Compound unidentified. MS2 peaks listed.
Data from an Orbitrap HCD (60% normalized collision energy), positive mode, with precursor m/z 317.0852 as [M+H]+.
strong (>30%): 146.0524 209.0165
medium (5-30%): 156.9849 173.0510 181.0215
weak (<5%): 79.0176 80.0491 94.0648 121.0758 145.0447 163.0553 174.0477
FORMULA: C17H14ClFN2O
SMILES: c1(CNCc2ccc(-c3ccc(F)c(Cl)c3)o2)ccncc1
